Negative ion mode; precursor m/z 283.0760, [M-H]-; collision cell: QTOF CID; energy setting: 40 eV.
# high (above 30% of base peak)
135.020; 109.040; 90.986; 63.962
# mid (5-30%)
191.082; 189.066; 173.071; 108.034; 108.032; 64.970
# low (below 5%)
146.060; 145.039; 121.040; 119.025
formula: C12H16N2O4S
smiles: CCOc1ncccc1NC(=O)C1CCS(=O)(=O)C1
